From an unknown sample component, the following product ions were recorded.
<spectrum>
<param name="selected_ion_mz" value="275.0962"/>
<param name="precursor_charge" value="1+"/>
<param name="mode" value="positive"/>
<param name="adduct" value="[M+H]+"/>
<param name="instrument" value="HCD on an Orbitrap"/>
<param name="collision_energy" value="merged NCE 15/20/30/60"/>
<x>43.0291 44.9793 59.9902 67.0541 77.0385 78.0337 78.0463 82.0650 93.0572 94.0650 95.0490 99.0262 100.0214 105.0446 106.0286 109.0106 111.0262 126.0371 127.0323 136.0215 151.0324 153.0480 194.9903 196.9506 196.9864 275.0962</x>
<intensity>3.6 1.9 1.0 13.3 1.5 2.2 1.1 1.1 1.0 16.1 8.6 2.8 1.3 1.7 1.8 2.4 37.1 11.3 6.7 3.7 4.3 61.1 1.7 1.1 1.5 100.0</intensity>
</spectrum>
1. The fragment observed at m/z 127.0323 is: C5H7N2S+
2. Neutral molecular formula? C13H14N4OS
3. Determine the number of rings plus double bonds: 9
4. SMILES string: C1Cc2nc(N)sc2CC1NC(=O)c1ccncc1
